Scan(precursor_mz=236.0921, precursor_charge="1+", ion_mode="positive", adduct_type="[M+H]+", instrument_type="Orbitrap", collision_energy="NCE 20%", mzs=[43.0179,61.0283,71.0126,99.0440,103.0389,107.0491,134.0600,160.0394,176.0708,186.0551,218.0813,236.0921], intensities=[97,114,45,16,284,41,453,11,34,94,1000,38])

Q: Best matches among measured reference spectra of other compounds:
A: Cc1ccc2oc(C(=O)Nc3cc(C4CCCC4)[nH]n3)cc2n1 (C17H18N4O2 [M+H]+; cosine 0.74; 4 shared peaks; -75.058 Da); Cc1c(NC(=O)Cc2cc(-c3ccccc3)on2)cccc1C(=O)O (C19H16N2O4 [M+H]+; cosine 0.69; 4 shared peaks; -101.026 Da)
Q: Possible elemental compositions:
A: C12H13NO4 (+1.6 ppm), C10H15F2NOS (+2.5 ppm), C9H14FNO5 (-3.3 ppm), C13H9N5 (-4.1 ppm)
Q: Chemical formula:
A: C12H13NO4
Q: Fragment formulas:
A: 218.0813 C12H12NO3+, 134.0600 C8H8NO+, 103.0389 C4H7O3+, 61.0283 C2H5O2+, 43.0179 C2H3O+
Q: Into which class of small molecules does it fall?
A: Phenols / 1-hydroxy-2-unsubstituted benzenoids
Q: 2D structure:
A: COC(=O)CC1CC(c2ccc(O)cc2)=NO1
Q: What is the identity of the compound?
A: 3-(4-HYDROXYPHENYL)-4,5-DIHYDRO-5-ISOXAZOLE-ACETIC ACID METHYL ESTER
